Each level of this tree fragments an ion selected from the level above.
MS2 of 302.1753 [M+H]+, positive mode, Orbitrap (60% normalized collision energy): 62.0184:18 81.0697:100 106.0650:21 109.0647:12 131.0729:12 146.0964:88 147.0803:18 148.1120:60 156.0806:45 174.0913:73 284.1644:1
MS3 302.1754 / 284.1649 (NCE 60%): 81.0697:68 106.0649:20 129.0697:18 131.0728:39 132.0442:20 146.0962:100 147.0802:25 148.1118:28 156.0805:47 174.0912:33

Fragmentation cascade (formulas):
C18H24NO3+, minus H2O gives C18H22NO2+
1. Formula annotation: C18H23NO3
2. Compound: 2-(5,6,7,8-tetrahydronaphthalen-1-ylcarbamoyl)cyclohexanecarboxylic acid
3. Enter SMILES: O=C(O)C1CCCCC1C(=O)Nc1cccc2c1CCCC2
